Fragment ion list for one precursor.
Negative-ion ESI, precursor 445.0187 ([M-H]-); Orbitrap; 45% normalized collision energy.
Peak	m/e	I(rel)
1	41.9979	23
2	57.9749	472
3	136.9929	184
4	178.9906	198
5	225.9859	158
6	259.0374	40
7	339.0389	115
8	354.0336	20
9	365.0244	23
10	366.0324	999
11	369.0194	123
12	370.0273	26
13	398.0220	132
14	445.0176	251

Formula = C19H15ClN4O3S2
Smiles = CS(=O)(=O)c1ccc2nc(NC(=O)c3cccc(Cn4cc(Cl)cn4)c3)sc2c1
